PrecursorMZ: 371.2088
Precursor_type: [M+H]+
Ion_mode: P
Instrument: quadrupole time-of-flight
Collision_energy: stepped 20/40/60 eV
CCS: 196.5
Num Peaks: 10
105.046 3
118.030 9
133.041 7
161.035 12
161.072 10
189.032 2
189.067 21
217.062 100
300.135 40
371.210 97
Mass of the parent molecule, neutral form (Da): 370.2005. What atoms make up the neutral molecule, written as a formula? C20H26N4O3. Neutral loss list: C4H9N (pyrrolidine) to 300.135. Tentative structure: CCn1c(=O)[nH]c2cc(C(=O)N3CCCC(N4CCCC4)C3)ccc2c1=O. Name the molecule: 3-ethyl-7-[3-(pyrrolidin-1-yl)piperidine-1-carbonyl]-1,2,3,4-tetrahydroquinazoline-2,4-dione.
